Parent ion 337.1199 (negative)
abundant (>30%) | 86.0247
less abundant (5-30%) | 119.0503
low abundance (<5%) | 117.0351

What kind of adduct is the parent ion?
[M-H]-
Empirical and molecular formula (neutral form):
C19H18N2O4
Fragmentation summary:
119.0503 C8H7O-; 86.0247 C3H4NO2-
Molecular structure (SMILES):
O1c2ccccc2CC1C(=O)Nc1ccc(CN2CCOC2=O)cc1
MS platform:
Bruker timsTOF Pro 2
Which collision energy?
40 eV
Collision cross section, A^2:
191.1
